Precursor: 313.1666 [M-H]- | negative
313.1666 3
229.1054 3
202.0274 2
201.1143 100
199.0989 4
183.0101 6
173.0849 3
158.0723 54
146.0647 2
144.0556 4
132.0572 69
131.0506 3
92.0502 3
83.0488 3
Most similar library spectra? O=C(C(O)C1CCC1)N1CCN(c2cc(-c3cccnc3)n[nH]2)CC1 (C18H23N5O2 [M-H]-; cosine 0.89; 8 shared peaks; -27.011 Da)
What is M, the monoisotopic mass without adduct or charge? 314.1743
Formula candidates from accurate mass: C14H26ClF3N2 (+0.7 ppm), C17H22N4O2 (-1.3 ppm), C10H22N10S (-3.5 ppm), C10H19FN10O (+3.6 ppm), C11H24F2N4O4 (-8.5 ppm); 27 CHNOPSFCl formulas within 10 ppm
Formula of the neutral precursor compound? C17H22N4O2
SMILES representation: O=C(N1CCN(c2nc3ccccc3[nH]2)CC1)C1(O)CCCC1
Which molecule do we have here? 1-[4-(1H-1,3-benzodiazol-2-yl)piperazine-1-carbonyl]cyclopentan-1-ol
MS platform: Bruker timsTOF Pro 2
Which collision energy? 40 eV
CCS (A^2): 187.4
